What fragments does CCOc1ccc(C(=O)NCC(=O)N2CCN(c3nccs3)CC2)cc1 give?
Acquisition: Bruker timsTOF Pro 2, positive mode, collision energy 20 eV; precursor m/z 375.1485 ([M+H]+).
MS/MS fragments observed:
peak 149.061 43 [C9H9O2+]
peak 170.076 100 [C7H12N3S+]
peak 172.071 5
peak 206.082 30 [C11H12NO3+]
peak 375.150 16 [C18H23N4O3S+]
Ion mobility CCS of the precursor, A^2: 183.4
